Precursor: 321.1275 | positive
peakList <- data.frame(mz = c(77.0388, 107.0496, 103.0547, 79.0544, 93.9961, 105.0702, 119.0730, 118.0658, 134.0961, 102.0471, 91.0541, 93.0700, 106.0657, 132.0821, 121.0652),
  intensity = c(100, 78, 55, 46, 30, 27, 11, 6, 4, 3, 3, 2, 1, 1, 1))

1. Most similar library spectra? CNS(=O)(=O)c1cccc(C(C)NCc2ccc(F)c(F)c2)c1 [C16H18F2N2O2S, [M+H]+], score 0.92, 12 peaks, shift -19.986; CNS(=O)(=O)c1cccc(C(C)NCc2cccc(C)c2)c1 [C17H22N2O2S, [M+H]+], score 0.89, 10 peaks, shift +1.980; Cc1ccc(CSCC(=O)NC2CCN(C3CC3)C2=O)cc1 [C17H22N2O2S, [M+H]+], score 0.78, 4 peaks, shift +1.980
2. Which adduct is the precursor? [M+H]+
3. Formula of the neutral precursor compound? C16H20N2O3S
4. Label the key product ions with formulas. 107.0496 C7H7O+, 103.0547 C8H7+, 77.0388 C6H5+
5. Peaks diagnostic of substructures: 91.0541 = benzyl/tropylium, 77.0388 = phenyl
6. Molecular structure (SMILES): CNS(=O)(=O)c1cccc(C(C)NCc2cccc(O)c2)c1
7. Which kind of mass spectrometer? Bruker timsTOF Pro 2
8. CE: 60 eV
9. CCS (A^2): 178.0
